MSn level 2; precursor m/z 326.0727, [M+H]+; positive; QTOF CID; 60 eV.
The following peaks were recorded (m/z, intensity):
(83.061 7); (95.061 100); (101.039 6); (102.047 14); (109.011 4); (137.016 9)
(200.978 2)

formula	C14H16ClN3O2S
groups	tertiary amine; benzene ring; pyrazole; aryl chloride
smiles	CN(Cc1ccnn1C)C1CS(=O)(=O)c2ccc(Cl)cc21
